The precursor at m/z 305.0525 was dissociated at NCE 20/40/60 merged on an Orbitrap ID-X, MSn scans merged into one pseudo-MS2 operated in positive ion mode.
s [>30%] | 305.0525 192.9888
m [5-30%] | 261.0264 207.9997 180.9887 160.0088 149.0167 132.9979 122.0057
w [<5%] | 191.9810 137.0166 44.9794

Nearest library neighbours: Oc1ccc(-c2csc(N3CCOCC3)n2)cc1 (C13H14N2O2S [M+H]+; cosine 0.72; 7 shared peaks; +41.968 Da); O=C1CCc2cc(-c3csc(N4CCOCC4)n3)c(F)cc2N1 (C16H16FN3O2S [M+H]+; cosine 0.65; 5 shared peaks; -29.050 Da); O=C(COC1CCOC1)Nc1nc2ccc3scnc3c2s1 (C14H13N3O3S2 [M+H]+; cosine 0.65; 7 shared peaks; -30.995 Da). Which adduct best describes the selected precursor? [M+H]+. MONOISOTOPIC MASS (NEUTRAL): 304.0453. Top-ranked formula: C13H12N4OS2. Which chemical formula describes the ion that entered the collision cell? C13H13N4OS2+. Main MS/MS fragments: 261.0264 C11H9N4S2+, 149.0167 C7H5N2S+, 132.9979 C7H3NS+. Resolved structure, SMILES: c1cc2nsnc2cc1-c1csc(N2CCOCC2)n1.
